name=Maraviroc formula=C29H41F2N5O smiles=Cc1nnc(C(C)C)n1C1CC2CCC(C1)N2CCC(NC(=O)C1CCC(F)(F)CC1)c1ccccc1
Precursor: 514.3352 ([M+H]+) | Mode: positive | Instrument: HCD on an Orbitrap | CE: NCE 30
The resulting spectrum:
280.1505: 100% C16H20F2NO+
389.2394: 52% C23H31F2N2O+
124.1120: 14% C8H14N+
117.0699: 2% C9H9+
